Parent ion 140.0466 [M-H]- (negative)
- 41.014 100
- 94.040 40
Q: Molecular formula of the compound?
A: C5H7N3O2
Q: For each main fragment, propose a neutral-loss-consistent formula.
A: 94.040 C4H4N3-
Q: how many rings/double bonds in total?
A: 4
Q: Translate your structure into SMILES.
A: Cn1nncc1CC(=O)O
Q: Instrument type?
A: Orbitrap ID-X
Q: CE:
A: NCE 60
